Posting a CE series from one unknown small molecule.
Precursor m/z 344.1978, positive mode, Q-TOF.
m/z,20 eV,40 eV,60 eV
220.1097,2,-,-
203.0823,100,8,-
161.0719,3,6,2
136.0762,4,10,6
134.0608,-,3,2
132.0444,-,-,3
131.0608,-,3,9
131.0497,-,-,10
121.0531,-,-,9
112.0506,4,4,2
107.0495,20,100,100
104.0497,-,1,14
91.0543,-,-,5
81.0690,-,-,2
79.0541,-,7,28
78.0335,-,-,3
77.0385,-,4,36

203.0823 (C11H11N2O2+) dominates at low energy and 107.0495 (C7H7O+) at high energy.
{"adduct": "[M+H]+", "formula": "C19H25N3O3", "smiles": "c1cccc(OC)c1C(NC(=O)CCC1CCCC1)c1noc(C)n1"}
